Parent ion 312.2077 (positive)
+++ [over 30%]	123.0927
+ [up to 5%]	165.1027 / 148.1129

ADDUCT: [M+H]+
CANDIDATE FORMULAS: C19H25N3O (+2.1 ppm), C9H23F2N9O (+3.4 ppm), C18H30ClNO (-3.8 ppm), C15H31ClFNO2 (-7.4 ppm), C16H29N3OS (-8.7 ppm); 16 CHNOPSFCl formulas within 10 ppm
FORMULA: C19H25N3O
GROUPS: amide; benzene ring; pyrazole
SMILES: C1CCCc2cccc(NC(=O)CCc3c(C)nn(C)c3C)c21
INSTRUMENT: Bruker timsTOF Pro 2
COLLISION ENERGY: 40 eV
CCS: 181.8
